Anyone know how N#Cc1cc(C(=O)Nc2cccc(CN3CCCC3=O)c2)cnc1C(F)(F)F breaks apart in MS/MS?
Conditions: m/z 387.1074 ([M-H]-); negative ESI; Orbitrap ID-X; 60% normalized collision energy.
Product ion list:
strong (>30%): 76.0187 171.0168 [C7H2F3N2-]
medium (5-30%): 50.0031 [C3N-] 144.0060 [C6HF3N-]
weak (<5%): 44.9978 101.0139 [C6HN2-] 116.9951 151.0108 [C7HF2N2-] 189.0271
